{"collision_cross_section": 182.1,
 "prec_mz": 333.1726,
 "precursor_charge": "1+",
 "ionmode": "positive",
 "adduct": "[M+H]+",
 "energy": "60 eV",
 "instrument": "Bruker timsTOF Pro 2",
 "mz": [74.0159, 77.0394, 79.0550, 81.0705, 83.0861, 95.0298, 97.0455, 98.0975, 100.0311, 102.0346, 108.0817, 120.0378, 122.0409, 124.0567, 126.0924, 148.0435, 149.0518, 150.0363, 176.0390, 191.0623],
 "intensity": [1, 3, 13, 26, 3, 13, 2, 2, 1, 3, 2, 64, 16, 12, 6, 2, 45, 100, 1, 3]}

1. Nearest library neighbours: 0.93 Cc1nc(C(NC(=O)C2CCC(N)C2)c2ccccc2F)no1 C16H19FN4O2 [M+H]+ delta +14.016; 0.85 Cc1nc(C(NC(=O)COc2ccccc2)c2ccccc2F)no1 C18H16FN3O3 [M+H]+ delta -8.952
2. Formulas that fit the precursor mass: C17H21FN4O2 (+1.4 ppm), C15H26FN2O3P (-3.6 ppm), C12H22ClFN8 (+4.0 ppm); 40 CHNOPSFCl formulas within 10 ppm
3. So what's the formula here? C17H21FN4O2
4. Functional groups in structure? amide; primary amine; benzene ring; aryl fluoride
5. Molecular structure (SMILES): Cc1nc(C(NC(=O)C2CCCC(N)C2)c2ccccc2F)no1
